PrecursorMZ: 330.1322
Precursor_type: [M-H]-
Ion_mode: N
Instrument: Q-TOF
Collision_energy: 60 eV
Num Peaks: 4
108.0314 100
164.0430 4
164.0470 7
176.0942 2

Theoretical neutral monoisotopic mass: 331.1393. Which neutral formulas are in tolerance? C16H20F3NO3 (-0.2 ppm), C14H17N7O3 (+0.6 ppm), C9H26ClN7S2 (+4.6 ppm); 47 CHNOPSFCl formulas within 10 ppm. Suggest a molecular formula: C14H17N7O3. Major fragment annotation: 108.0314 C3H2N5-. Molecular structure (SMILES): Cc1ocnc1C(=O)NC(CC(C)C)c1nc(-c2nnc[nH]2)no1.
